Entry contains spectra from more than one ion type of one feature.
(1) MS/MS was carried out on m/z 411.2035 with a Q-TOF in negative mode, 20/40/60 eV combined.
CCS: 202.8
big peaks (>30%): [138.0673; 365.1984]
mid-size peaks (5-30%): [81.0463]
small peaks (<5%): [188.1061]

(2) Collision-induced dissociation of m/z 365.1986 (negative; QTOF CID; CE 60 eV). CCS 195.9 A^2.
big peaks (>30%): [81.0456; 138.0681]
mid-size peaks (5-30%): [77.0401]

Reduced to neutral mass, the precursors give 366.2053 from 411.2035 as [M+HCOO]-, 366.2059 from 365.1986 as [M-H]-.
Formula: C21H26N4O2
Fragments: from the [M-H]- precursor, 138.0681 C6H8N3O-; 81.0456 C4H5N2-; 77.0401 C6H5-
Smiles: Cc1cc(C(=O)N(C)C2CN(C(=O)CC3CC3Cc3ccccc3)C2)[nH]n1
